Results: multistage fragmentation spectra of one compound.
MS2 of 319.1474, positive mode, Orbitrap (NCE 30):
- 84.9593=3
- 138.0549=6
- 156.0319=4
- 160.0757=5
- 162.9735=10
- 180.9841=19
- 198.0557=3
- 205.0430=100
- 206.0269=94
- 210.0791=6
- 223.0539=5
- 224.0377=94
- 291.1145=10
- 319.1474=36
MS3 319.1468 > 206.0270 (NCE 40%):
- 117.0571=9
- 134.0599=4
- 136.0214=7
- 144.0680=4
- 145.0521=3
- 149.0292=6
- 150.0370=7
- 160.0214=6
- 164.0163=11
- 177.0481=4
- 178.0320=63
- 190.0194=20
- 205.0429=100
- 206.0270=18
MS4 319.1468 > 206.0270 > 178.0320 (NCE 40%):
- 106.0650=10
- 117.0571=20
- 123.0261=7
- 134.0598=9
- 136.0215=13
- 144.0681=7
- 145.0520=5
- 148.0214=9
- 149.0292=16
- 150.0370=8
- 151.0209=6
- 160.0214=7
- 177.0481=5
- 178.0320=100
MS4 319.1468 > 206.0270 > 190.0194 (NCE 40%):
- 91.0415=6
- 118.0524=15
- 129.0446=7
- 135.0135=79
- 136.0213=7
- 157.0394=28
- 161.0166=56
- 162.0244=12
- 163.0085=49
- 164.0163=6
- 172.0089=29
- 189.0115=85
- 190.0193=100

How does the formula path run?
C17H23N2O2S+ -(C7H15N)-> C10H8NO2S+ -(CO)-> C9H8NOS+
Precursor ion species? [M+H]+
What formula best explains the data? C17H22N2O2S
Connectivity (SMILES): Cc1sc2ccn(C)c(=O)c2c1C(=O)NC1CCCCCC1
What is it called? N-CYCLOHEPTYL-2,5-DIMETHYL-4-OXO-4H,5H-THIENO[3,2-C]PYRIDINE-3-CARBOXAMIDE
